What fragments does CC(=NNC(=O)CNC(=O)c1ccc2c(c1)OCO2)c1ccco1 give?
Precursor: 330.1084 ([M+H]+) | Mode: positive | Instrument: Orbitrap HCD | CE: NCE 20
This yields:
   mass/charge    Abundance %          label
--------------------------------------------
      125.0706            100       C6H9N2O+
      149.0231             40        C8H5O3+
      178.0498              5       C9H8NO3+
      206.0449             22      C10H8NO4+
      330.1089              3    C16H16N3O5+
